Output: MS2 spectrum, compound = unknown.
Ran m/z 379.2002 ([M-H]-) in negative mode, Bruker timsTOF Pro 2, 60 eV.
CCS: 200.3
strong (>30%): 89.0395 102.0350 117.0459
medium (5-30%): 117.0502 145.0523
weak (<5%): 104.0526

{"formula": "C19H24N8O", "smiles": "Cc1cc(N2CCCC(NC(=O)Cn3nnc(-c4ccccc4)n3)C2)n(C)n1"}
